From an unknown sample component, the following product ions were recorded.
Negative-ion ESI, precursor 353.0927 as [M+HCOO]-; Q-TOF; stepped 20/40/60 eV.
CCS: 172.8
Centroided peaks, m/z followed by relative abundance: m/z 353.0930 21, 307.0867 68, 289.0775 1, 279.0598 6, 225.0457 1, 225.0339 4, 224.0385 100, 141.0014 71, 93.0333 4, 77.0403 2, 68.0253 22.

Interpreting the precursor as [M+HCOO]- gives M = 353.0927 - 44.9982, i.e. 308.0945 Da.
formula_candidates=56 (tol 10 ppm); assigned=C13H16N4O3S; error=+0.6 ppm; rdbe=8
Candidate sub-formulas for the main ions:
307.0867 C13H15N4O3S-, loss of formic acid from the adduct (CH2O2)
224.0385 C10H10NO3S-, loss of C4H7N3O2
141.0014 C6H5O2S-, loss of C8H12N4O3
68.0253 C2H2N3-, loss of C12H15NO5S
The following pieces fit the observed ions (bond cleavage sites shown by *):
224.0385 *C1(O)CCN(S(=O)(=O)c2ccccc2)C1
141.0014 *S(=O)(=O)c1ccccc1
68.0253 *n1ccnn1
The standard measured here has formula C13H16N4O3S and structure O=S(=O)(c1ccccc1)N1CCC(O)(Cn2ccnn2)C1.
